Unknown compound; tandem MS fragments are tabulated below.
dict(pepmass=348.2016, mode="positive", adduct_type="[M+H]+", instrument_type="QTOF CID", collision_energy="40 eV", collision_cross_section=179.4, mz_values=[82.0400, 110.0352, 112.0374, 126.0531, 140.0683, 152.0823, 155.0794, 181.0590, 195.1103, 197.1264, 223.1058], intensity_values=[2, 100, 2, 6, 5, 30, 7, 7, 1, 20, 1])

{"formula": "C15H24F3N5O", "groups": "tertiary amine, urea, pyrazole, trifluoromethyl", "smiles": "CC1CN(CC(F)(F)F)CCN(C(=O)Nc2cnn(C(C)C)c2)C1"}
